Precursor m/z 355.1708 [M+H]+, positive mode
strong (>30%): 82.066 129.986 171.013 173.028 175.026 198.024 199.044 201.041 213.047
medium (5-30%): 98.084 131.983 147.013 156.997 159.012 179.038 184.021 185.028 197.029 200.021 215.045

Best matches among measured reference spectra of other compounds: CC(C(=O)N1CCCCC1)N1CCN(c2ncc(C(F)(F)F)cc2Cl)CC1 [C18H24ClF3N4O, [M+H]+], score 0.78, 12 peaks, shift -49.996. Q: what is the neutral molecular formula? C17H24ClFN4O. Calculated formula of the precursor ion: C17H25ClFN4O+. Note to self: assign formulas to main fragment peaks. 199.044 C9H9ClFN2+, 173.028 C7H7ClFN2+, 129.986 C5H2ClFN+. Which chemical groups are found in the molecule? amide, tertiary amine, pyridine, piperidine, piperazine, aryl fluoride, aryl chloride. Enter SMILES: CC1CCCCN1C(=O)CN1CCN(c2ncc(Cl)cc2F)CC1. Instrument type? Bruker timsTOF Pro 2. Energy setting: 60 eV. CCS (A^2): 189.4.
